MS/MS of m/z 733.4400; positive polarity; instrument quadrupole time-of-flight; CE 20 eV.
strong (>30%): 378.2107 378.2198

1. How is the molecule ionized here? [2M+Na]+
2. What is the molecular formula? C21H29N3O2
